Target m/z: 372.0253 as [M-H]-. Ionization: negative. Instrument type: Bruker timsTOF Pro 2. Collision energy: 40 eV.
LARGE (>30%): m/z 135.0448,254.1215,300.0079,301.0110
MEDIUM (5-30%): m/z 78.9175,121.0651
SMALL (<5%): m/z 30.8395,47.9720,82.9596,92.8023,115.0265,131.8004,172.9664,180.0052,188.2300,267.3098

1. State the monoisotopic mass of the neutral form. 373.0325
2. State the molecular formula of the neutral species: C15H17BrFNO4
3. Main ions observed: 135.0448 C8H7O2-; 78.9175 Br-
4. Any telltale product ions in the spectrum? 78.9175 = bromide
5. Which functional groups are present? carboxylic acid; amide; benzene ring; aryl fluoride; aryl bromide
6. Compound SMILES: O=C(O)CCN(C(=O)c1ccc(Br)c(F)c1)C1CCOCC1
